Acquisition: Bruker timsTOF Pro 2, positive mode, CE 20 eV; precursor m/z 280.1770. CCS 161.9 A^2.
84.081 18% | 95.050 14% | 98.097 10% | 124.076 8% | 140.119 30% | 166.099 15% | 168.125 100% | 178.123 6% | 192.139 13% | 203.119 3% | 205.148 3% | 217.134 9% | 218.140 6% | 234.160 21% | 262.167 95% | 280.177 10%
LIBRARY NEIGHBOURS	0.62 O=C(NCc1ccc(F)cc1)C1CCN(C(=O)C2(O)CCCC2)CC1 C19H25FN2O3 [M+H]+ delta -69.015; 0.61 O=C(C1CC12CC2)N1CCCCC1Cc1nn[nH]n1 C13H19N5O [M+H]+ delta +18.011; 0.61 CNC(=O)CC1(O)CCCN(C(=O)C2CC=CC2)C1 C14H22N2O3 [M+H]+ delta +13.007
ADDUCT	[M+H]+
FORMULA	C13H21N5O2
FRAGMENTS	262.167 C13H20N5O+; 218.140 C11H16N5+; 192.139 C12H18NO+; 168.125 C7H14N5+; 124.076 C7H10NO+; 98.097 C6H12N+; 95.050 C6H7O+; 84.081 C5H10N+
DIAGNOSTIC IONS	84.081 = tetrahydropyridinium (piperidine type)
SMILES	O=C(CC1(O)CCC1)N1CCCCC1Cc1nn[nH]n1
